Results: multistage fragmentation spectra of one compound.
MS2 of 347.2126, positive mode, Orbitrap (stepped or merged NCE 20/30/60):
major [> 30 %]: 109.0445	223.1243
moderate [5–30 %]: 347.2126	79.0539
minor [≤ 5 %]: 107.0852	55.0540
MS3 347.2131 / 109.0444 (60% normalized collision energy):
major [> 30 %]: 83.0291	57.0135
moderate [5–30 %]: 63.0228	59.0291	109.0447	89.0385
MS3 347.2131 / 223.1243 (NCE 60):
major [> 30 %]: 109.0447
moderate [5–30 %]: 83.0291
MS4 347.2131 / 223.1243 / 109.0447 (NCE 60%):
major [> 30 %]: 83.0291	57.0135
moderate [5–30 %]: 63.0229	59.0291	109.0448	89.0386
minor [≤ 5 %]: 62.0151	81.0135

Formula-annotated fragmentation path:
C20H28FN2O2+, minus C13H22N2O2 gives C7H6F+
C20H28FN2O2+, minus C8H12O gives C12H16FN2O+, minus C5H10N2O gives C7H6F+
1. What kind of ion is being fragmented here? [M+H]+
2. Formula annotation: C20H27FN2O2
3. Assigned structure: C1C(CNC(=O)CCC2CCCC2)CC(=O)N1Cc1ccc(F)cc1
